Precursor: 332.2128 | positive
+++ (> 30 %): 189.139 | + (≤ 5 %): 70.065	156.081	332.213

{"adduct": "[M+H]+", "formula": "C22H25N3", "class": "Piperazines", "groups": "tertiary amine, aniline nitrogen, benzene ring, pyridine, piperazine", "smiles": "c1ccc2ccc(CCN3CCN(c4cccc(C)c4)CC3)nc2c1", "name": "Centhaquine", "instrument": "Orbitrap ID-X", "collision_energy": "NCE 20%"}
